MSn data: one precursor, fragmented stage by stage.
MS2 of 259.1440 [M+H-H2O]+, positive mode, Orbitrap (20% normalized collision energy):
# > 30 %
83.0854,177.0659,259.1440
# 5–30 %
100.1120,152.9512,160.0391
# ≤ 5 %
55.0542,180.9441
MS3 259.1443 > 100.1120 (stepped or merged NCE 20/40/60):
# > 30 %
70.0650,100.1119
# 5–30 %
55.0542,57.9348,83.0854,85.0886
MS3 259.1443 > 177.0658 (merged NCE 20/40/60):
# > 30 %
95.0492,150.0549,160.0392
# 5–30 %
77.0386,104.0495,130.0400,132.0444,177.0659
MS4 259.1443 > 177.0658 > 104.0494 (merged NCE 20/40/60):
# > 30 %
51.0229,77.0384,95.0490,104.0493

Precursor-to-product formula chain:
C15H19N2O2+ -(C9H5NO2)-> C6H14N+
C15H19N2O2+ -(C6H10)-> C9H9N2O2+ -(C2H3NO2)-> C7H6N+
Formula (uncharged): C15H20N2O3. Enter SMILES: CC(C)(O)C(C)(C)NC(=O)Cc1noc2ccccc12.
